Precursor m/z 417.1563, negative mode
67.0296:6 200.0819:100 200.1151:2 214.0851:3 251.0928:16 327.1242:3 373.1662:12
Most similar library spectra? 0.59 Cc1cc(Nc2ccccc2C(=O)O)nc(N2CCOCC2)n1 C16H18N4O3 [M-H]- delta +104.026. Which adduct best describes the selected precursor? [M-H]-. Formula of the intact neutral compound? C23H22N4O4. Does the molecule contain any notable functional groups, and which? carboxylic acid, amide, benzene ring, pyrazole. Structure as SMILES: CCOc1ccccc1C1C=C(C(=O)O)Nc2c(C(=O)Nc3cccc(C)c3)cnn21. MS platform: Orbitrap ID-X. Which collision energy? NCE 30%.
